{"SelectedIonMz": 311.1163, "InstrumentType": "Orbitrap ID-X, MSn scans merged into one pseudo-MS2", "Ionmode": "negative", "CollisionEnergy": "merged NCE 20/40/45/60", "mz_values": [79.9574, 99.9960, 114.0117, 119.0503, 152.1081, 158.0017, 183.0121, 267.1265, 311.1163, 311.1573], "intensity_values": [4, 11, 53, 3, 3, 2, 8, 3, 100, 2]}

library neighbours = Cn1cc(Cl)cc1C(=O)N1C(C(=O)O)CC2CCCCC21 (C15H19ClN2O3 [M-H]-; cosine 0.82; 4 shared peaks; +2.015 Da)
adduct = [M-H]-
neutral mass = 312.1241
candidate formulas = C15H21ClN2O3 (-1.6 ppm), C12H24O7S (-2.2 ppm), C8H21ClN8OS (-3.8 ppm), C8H17F5N4O3 (+4.8 ppm); 21 CHNOPSFCl formulas within 5 ppm
formula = C15H21ClN2O3
fragments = 267.1265 C14H20ClN2O-, 152.1081 C9H14NO-, 114.0117 C5H5ClN-, 99.9960 C4H3ClN-
groups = carboxylic acid, amide, piperidine, aryl chloride
smiles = Cn1cc(Cl)cc1C(=O)N1CCCC(C(C)(C)C(=O)O)C1
